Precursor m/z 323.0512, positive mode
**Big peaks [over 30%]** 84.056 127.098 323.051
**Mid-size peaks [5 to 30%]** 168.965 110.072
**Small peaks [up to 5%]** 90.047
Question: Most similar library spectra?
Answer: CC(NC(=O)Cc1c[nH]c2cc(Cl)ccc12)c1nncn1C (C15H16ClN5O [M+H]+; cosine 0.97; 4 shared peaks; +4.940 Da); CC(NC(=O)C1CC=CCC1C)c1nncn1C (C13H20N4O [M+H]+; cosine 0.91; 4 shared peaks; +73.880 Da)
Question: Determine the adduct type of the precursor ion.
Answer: [M+H]+
Question: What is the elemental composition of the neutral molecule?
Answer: C13H15BrN4O
Question: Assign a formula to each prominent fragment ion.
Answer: 168.965 C7H6Br+; 127.098 C5H11N4+; 84.056 C3H6N3+
Question: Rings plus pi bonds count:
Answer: 8
Question: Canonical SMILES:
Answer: CC(NC(=O)Cc1cccc(Br)c1)c1nncn1C
Question: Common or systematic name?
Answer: 2-(3-bromophenyl)-N-[1-(4-methyl-4H-1,2,4-triazol-3-yl)ethyl]acetamide
Question: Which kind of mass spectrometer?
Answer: Bruker timsTOF Pro 2
Question: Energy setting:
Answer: 20/40/60 eV combined
Question: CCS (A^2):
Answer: 166.8
